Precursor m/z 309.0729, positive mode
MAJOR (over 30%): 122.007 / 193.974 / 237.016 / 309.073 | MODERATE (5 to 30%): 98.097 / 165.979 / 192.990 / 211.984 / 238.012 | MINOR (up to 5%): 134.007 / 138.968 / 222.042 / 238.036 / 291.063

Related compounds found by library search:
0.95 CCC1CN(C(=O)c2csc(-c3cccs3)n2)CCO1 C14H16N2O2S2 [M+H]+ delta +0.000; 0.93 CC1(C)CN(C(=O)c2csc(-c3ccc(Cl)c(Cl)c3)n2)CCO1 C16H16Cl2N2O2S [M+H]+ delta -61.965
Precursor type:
[M+H]+
Mass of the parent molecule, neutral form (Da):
308.0653
Formula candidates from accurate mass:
C14H16N2O2S2 (+1.0 ppm), C19H13FOS (-4.8 ppm), C11H15ClF2N4S (-5.8 ppm), C8H18F2N2O4S2 (-6.4 ppm), C9H14FN4O5P (-9.6 ppm); 77 CHNOPSFCl formulas within 10 ppm
Top-ranked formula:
C14H16N2O2S2
Top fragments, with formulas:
237.016 C10H9N2OS2+, 193.974 C8H4NOS2+, 192.990 C8H5N2S2+, 165.979 C7H4NS2+, 98.097 C6H12N+
Resolved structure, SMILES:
CC1(C)CN(C(=O)c2csc(-c3cccs3)n2)CCO1
MS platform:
Bruker timsTOF Pro 2
CE:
stepped 20/40/60 eV
CCS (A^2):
169.2
